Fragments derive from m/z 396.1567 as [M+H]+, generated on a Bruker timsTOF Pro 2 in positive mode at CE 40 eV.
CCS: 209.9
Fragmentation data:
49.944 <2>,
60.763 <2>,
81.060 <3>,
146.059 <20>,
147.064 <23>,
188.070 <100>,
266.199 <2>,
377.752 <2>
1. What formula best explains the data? C21H21N3O5
2. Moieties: ester, amide, methoxy, benzene ring
3. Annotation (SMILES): COC(=O)CNC(=O)c1ccc(NC(=O)c2ccc3c(c2)CCN3C(C)=O)cc1
4. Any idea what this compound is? methyl 2-{[4-(1-acetyl-2,3-dihydro-1H-indole-5-amido)phenyl]formamido}acetate
